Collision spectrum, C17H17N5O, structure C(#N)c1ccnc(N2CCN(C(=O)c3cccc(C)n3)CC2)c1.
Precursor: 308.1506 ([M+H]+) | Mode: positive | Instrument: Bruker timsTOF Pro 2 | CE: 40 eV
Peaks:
65.039	4
92.050	100
119.061	8
120.045	4
146.072	5
163.087	7
Ion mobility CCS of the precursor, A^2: 174.9
